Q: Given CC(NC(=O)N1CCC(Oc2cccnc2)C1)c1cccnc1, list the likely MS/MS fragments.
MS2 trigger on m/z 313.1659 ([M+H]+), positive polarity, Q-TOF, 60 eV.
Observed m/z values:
96.0446[1000];106.0655[795];149.0714[590];79.0415[252];106.0531[242];134.0479[181];107.0729[167];78.0342[158];120.0449[79];77.0385[54];70.0655[48];79.0543[35]
CCS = 166.8
